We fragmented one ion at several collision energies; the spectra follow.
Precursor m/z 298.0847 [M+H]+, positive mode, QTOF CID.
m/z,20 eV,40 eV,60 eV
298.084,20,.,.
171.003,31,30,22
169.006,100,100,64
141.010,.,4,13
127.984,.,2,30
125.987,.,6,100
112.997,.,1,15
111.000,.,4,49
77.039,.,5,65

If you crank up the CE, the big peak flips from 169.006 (C8H6ClO2+) to 125.987 (C6H3ClO+).
1. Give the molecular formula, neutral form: C14H16ClNO4
2. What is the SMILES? COc1ccc(C(=O)N2CCC(C(=O)O)CC2)c(Cl)c1
